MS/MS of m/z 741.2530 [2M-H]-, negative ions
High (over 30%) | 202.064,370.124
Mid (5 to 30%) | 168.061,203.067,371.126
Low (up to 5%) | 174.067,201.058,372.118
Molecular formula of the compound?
C19H21N3O3S
Assign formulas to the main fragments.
168.061 C7H10N3S-
Output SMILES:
CCc1cc2c(CSc3nnc(C4CC4)n3CC)cc(=O)oc2cc1O
Which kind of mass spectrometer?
Bruker timsTOF Pro 2
Which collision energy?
60 eV
Collision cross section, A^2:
249.3
